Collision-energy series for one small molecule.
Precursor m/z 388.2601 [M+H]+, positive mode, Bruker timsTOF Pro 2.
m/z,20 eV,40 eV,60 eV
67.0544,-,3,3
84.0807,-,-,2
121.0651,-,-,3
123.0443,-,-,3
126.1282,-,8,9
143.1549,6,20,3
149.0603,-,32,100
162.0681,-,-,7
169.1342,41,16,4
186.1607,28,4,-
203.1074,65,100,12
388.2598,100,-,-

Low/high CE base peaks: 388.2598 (C22H34N3O3+) / 149.0603 (C9H9O2+).
- Base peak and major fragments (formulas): 203.1074 C13H15O2+, 186.1607 C9H20N3O+, 169.1342 C9H17N2O+, 149.0603 C9H9O2+, 143.1549 C8H19N2+
- Molecular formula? C22H33N3O3
- Canonical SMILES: CCCN1CCC(CNC(=O)NC2(c3ccc4c(c3)OCCO4)CCCC2)C1
